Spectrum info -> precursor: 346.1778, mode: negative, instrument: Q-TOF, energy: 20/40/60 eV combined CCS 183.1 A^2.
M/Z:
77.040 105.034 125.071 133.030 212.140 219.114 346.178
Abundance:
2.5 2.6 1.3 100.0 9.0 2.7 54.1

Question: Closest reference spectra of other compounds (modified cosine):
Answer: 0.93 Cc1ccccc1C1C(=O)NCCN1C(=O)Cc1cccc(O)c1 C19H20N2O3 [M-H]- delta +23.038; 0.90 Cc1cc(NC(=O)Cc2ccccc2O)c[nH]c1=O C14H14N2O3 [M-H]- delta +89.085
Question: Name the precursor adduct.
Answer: [M-H]-
Question: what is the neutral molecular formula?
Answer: C18H25N3O4
Question: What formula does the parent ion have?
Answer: C18H24N3O4-
Question: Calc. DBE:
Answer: 8
Question: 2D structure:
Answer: O=C(Cc1ccccc1O)N1CCN(C(=O)CN2CCOCC2)CC1
